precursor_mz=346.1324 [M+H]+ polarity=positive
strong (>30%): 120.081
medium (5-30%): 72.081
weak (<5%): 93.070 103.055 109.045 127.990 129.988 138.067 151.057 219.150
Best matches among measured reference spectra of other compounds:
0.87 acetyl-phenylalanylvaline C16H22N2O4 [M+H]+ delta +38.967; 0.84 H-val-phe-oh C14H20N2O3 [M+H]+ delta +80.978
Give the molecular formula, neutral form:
C18H20ClN3O2
Major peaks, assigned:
127.990 C5H3ClNO+, 120.081 C8H10N+, 103.055 C8H7+, 72.081 C4H10N+
Are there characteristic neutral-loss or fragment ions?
120.081 = phenylalanine immonium
Compound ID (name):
4-chloro-N-[1-oxo-3-phenyl-1-(pyrrolidin-1-yl)propan-2-yl]-1H-pyrrole-2-carboxamide
Proposed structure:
O=C(NC(Cc1ccccc1)C(=O)N1CCCC1)c1cc(Cl)c[nH]1
Instrument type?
Bruker timsTOF Pro 2
CE:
40 eV
Collision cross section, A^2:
180.7
